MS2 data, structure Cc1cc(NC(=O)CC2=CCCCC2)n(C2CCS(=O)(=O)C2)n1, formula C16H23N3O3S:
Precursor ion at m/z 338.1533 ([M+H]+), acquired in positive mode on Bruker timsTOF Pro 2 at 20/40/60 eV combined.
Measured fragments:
tall (above 30% of base peak) at m/z 242.0600 [C9H12N3O3S+] 338.1536 [C16H24N3O3S+].
medium (5-30%) at m/z 95.0861 [C7H11+] 98.0718 [C4H8N3+] 119.0165 [C4H7O2S+] 124.0508 [C5H6N3O+] 186.0669 [C10H8N3O+] 216.0806.
short (below 5%) at m/z 220.1451 [C12H18N3O+].
Ion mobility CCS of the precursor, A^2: 180.9
